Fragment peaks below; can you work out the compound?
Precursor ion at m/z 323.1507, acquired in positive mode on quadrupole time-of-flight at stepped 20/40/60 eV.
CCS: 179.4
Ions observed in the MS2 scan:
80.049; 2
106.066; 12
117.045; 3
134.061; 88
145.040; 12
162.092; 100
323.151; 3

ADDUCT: [M+H]+
NEUTRAL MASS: 322.1430
PRECURSOR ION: C18H19N4O2+
FRAGMENTS: 162.092 C10H12NO+, 145.040 C8H5N2O+, 134.061 C8H8NO+, 106.066 C7H8N+
FORMULA: C18H18N4O2
RDBE: 12
GROUPS: amide, pyridine, imidazole
SMILES: O1CCCC(NC(=O)c2cn3ccccc3n2)C1c1ccncc1
